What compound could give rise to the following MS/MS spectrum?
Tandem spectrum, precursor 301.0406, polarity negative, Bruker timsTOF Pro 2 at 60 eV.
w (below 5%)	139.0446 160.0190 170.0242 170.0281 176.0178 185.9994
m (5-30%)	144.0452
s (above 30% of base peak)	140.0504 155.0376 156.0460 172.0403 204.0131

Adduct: [M-H]-
Formula: C13H10N4O3S
Smiles: O=c1nc(CN2c3cccc4cccc(c34)S2(=O)=O)[nH][nH]1
